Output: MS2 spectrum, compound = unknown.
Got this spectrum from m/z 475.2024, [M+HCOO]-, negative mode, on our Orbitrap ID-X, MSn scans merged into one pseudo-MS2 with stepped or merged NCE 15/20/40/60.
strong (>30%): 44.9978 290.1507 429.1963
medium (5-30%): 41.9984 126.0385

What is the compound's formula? C22H30N4O3S
Which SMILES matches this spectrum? Cc1ccc(C(CN2CCOCC2)NC(=O)C(=O)NCCc2sc(C)nc2C)cc1
